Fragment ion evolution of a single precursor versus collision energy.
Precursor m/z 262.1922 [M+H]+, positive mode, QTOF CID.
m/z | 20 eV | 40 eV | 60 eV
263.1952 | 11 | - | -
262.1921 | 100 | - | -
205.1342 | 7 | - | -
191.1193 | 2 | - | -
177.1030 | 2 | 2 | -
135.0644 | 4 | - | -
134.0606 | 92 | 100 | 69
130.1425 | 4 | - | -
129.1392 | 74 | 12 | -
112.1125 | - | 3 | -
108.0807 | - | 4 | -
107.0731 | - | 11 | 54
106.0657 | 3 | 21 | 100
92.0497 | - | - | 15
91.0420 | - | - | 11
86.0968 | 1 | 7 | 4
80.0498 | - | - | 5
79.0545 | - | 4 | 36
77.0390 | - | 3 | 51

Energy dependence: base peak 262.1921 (C15H24N3O+) at low CE -> 106.0657 (C7H8N+) at high CE.
Fragments: 134.0606 C8H8NO+; 129.1392 C7H17N2+; 107.0731 C7H9N+; 106.0657 C7H8N+; 92.0497 C6H6N+; 91.0420 C6H5N+; 79.0545 C6H7+; 77.0390 C6H5+
Formula: C15H23N3O
Smiles: CCC1CN(C)CCN1C(=O)Cc1ccc(C)nc1
Name: 1-(2-ethyl-4-methylpiperazin-1-yl)-2-(6-methylpyridin-3-yl)ethan-1-one
